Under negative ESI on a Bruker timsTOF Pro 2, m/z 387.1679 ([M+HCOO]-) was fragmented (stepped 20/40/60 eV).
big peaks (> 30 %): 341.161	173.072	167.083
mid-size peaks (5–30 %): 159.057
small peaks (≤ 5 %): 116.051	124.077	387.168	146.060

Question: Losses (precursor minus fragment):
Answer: CH2O2 (formic acid from the adduct) to 341.161
Question: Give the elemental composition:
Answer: C18H22N4O3
Question: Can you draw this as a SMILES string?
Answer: Cc1cccc2c(=O)n(CC(=O)N3CCCCC3CC(N)=O)cnc12
